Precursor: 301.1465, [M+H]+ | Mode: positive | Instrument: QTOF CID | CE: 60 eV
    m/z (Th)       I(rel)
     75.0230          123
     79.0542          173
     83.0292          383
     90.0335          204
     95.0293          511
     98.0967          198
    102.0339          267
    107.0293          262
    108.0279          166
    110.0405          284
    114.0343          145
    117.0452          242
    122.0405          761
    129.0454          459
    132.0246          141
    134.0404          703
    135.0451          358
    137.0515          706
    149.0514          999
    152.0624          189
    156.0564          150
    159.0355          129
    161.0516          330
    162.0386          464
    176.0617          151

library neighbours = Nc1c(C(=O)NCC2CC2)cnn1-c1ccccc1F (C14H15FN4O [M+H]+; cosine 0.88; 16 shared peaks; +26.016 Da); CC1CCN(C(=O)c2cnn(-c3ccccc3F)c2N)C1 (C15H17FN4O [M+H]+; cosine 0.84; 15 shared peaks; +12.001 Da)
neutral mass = 300.1386
candidate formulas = C16H17FN4O (+1.9 ppm), C15H21FO5 (+6.4 ppm), C12H23ClF2N2O2 (-8.0 ppm), C13H21FN4OS (-9.3 ppm), C9H22FN4O4P (+9.8 ppm); 33 CHNOPSFCl formulas within 10 ppm
formula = C16H17FN4O
fragments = 161.0516 C9H6FN2+, 135.0451 C6H5N3O+, 95.0293 C6H4F+
groups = amide; benzene ring; piperidine; pyrazole; aryl fluoride
smiles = C1CCC2CC2N1C(=O)c1cnn(-c2ccccc2F)c1N
name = 4-{2-azabicyclo[4.1.0]heptane-2-carbonyl}-1-(2-fluorophenyl)-1H-pyrazol-5-amine
